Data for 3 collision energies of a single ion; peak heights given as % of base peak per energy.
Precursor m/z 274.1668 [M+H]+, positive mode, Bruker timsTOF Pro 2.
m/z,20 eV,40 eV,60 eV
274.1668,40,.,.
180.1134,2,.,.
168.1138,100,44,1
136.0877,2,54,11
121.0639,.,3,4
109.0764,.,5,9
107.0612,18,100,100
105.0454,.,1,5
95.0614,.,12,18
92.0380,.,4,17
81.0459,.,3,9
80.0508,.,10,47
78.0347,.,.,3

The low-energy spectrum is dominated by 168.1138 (C8H14N3O+), the high-energy spectrum by 107.0612 (C6H7N2+).
{"fragments": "168.1138 C8H14N3O+, 136.0877 C7H10N3+, 107.0612 C6H7N2+, 95.0614 C5H7N2+, 92.0380 C5H4N2+, 80.0508 C5H6N+", "formula": "C14H19N5O", "smiles": "COCc1nc(C)cc(N(C)Cc2ccc(N)nc2)n1"}
